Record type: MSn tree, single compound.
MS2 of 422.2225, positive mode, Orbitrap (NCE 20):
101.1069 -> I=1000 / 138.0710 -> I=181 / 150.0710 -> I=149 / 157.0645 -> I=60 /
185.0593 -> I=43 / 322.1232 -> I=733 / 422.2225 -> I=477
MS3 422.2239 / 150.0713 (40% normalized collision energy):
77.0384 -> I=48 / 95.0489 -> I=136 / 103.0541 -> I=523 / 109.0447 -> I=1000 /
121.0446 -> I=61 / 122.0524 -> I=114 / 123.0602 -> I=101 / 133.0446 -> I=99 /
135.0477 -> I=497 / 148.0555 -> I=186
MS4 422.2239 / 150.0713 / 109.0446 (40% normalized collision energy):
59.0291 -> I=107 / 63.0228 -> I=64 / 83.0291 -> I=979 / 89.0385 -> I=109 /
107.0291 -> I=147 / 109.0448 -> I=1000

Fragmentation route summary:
C25H29FN3O2+, minus C16H20N2O2 gives C9H9FN+, minus C2H3N gives C7H6F+
What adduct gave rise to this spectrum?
[M+H]+
Which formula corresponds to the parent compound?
C25H28FN3O2
Structure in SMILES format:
c1(OCC(=O)NCC(c2ccc(F)cc2)N2CCN(C)CC2)ccc2ccccc2c1
